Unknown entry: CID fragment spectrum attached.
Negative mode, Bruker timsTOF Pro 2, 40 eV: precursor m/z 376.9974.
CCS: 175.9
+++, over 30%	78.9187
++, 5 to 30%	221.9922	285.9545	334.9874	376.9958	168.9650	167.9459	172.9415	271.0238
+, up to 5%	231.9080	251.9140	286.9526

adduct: [M-H]-
neutral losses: C2H2O (ketene) to 334.9874
formula: C13H16BrFN2O3S
smiles: CC(=O)N1CCC(NS(=O)(=O)c2cc(Br)ccc2F)CC1
